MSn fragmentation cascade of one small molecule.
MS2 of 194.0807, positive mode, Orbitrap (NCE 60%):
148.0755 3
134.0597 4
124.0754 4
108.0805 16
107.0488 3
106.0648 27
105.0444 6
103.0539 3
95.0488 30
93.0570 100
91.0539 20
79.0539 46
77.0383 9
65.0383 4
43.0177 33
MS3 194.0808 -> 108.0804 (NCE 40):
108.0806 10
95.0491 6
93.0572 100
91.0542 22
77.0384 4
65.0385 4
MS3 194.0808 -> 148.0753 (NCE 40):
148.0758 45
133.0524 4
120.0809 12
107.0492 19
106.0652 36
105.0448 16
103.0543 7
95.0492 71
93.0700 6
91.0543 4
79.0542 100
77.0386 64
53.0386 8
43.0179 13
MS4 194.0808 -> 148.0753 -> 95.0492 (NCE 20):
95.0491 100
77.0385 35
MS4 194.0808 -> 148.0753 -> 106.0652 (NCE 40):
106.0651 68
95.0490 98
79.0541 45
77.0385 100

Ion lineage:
C10H12NO3+ -(C3H2O3)-> C7H10N+
C10H12NO3+ -(CH2O2)-> C9H10NO+ -(C3H3N)-> C6H7O+
C10H12NO3+ -(CH2O2)-> C9H10NO+ -(C2H2O)-> C7H8N+
Question: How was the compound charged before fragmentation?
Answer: [M+H]+
Question: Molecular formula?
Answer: C10H11NO3
Question: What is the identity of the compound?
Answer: 3-acetamido-4-methylbenzoic acid
Question: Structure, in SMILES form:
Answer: c1(C)ccc(C(=O)O)cc1NC(C)=O
